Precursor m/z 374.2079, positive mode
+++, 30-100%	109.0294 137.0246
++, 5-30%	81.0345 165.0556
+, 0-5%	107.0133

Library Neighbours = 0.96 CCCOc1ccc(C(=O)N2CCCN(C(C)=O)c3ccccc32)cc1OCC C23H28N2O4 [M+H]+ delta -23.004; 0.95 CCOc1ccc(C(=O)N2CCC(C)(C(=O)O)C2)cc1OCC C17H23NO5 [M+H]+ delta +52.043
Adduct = [M+H]+
Formula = C20H27N3O4
Smiles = CCCOc1ccc(C(=O)N2CCOC(Cn3cccn3)C2)cc1OCC
Name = 4-(3-ethoxy-4-propoxybenzoyl)-2-[(1H-pyrazol-1-yl)methyl]morpholine
Instrument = Bruker timsTOF Pro 2
Collision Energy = 60 eV
Ccs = 196.5
